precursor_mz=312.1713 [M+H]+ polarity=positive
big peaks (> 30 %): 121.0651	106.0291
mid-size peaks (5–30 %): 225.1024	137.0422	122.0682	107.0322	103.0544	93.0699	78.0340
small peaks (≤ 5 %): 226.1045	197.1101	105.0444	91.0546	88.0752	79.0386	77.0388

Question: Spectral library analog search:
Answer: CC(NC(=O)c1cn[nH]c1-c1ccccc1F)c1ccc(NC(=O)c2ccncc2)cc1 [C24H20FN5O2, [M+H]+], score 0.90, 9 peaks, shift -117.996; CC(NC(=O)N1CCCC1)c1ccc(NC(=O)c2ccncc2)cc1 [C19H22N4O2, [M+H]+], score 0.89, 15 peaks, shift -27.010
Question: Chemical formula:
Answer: C18H21N3O2
Question: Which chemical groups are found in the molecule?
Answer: amide, benzene ring, pyridine
Question: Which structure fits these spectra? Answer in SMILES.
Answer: CC(C)C(=O)NC(C)c1ccc(NC(=O)c2ccncc2)cc1
Question: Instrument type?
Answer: Bruker timsTOF Pro 2
Question: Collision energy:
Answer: 40 eV
Question: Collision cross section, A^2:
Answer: 172.3
